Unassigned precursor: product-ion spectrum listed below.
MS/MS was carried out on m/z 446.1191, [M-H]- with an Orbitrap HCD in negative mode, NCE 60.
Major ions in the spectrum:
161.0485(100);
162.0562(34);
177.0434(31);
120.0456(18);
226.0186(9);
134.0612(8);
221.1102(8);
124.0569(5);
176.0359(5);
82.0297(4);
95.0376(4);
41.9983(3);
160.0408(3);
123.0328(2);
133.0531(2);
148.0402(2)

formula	C21H22FN3O5S
smiles	Cc1ccc(NC(=O)C2CCCN2S(=O)(=O)c2cc3c(cc2C)NC(=O)CO3)cc1F
